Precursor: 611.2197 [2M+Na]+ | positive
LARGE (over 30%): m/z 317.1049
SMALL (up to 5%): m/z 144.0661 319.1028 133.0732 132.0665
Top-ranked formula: C13H18N4O2S. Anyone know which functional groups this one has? sulfonamide, pyridine, imidazole. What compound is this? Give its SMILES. CCn1cc(S(=O)(=O)N(C)c2cccc(C)n2)nc1C. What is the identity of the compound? 1-ethyl-N,2-dimethyl-N-(6-methylpyridin-2-yl)-1H-imidazole-4-sulfonamide. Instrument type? Bruker timsTOF Pro 2. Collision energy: stepped 20/40/60 eV. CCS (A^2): 232.1.
